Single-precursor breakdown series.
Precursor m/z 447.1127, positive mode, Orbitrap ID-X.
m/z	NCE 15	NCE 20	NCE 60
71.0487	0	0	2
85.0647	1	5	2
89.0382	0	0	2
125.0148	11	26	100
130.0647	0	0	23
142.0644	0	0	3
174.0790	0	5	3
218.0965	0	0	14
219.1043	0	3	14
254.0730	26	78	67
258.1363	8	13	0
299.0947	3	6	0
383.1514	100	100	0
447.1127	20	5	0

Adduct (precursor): [M+H]+. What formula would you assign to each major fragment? 258.1363 C15H18N2O2+, 130.0647 C9H8N+, 125.0148 C7H6Cl+. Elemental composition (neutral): C22H23ClN2O4S. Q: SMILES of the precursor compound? c12ccccc1n(CC(=O)NCC1CCCO1)cc2S(=O)(=O)Cc1ccccc1Cl.
